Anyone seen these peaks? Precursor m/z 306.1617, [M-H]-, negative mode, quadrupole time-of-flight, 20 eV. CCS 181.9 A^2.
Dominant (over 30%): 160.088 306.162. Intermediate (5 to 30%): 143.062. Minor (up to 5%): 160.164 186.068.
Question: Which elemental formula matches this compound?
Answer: C19H21N3O
Question: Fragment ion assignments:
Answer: 160.088 C9H10N3-; 143.062 C9H7N2-
Question: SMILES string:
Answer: CCC(C(=O)NC(C)c1nc2ccccc2[nH]1)c1ccccc1
